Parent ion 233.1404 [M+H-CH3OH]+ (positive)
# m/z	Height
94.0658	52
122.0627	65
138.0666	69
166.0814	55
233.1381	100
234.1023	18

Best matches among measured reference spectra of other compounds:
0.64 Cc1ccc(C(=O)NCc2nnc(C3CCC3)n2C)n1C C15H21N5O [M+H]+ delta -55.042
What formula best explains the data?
C13H20N4O2
Give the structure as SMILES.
COCC1=CCN(C(=O)Nc2cnn(CC)c2)CC1
Instrument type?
Bruker timsTOF Pro 2
CE:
20/40 eV combined
Collision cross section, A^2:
154.8
